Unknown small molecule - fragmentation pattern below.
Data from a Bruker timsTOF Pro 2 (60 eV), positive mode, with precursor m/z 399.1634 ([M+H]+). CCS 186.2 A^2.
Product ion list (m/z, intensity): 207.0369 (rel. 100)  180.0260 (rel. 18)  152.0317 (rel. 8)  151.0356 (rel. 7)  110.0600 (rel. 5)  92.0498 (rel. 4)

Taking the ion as [M+H]+, the neutral mass is 399.1634 - 1.0073 = 398.1561 Da.
At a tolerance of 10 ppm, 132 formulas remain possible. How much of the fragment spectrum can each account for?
C12H23FN6O8 0.0 ppm, 100%
C16H18N10O3 -0.5 ppm, 100%
C21H20F2N4O2 +1.7 ppm, 100%
C15H22N6O7 +2.8 ppm, 100%
Explained-intensity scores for C21H20F2N4O2 and C16H18N10O3 are indistinguishable; the molecular formula is C21H20F2N4O2 (+1.7 ppm, RDBE 13).
Can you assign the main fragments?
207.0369 C10H5F2N2O+, loss of C11H16N2O
110.0600 C6H8NO+, loss of C15H13F2N3O
92.0498 C6H6N+, loss of C15H15F2N3O2
Compound: Cc1ccc(OC2CCN(C(=O)c3c[nH]nc3-c3c(F)cccc3F)CC2)nc1; Formula: C21H20F2N4O2
